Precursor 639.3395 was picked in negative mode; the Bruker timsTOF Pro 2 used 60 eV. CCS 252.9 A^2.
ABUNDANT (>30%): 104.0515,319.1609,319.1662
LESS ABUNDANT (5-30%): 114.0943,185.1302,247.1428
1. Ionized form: [2M-H]-
2. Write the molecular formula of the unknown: C17H24N2O4
3. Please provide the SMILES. O=C(O)c1ccc(CNC(=O)N2CCCC(COCC)C2)cc1
